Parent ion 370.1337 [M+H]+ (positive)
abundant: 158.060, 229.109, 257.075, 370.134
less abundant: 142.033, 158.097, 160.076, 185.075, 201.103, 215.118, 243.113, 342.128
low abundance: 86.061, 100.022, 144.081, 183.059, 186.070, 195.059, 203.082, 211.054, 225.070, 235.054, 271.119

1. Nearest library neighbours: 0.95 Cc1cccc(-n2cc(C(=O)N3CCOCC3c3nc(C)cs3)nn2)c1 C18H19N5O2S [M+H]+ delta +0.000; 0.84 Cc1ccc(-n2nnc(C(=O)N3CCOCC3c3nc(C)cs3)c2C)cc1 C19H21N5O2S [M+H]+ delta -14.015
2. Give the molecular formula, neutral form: C18H19N5O2S
3. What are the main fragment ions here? 229.109 C12H13N4O+; 195.059 C9H11N2OS+; 185.075 C8H13N2OS+; 183.059 C8H11N2OS+; 142.033 C6H8NOS+; 100.022 C4H6NS+
4. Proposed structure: c1(C)ccc(-n2cc(C(=O)N3CCOCC3c3nc(C)cs3)nn2)cc1
5. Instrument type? Bruker timsTOF Pro 2
6. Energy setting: 20 eV
7. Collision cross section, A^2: 189.8
